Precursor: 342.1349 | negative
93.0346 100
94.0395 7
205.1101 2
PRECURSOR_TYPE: [M-H]-
Which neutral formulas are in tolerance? C19H21NO5 (+0.6 ppm), C10H23F2N7S2 (-0.8 ppm), C12H27ClN3O4P (-1.7 ppm), C14H22ClF4N3 (-4.8 ppm), C19H22ClN3O (-8.6 ppm); 55 CHNOPSFCl formulas within 10 ppm
Formula: C19H21NO5
Label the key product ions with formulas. 93.0346 C6H5O-
SMILES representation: OC(=O)C1(C)CCN(C(=O)c2cc(COc3ccccc3)c(C)o2)C1
What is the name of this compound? 3-methyl-1-[5-methyl-4-(phenoxymethyl)furan-2-carbonyl]pyrrolidine-3-carboxylic acid
Instrument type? Bruker timsTOF Pro 2
Which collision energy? 40 eV
Collision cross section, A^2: 186.9
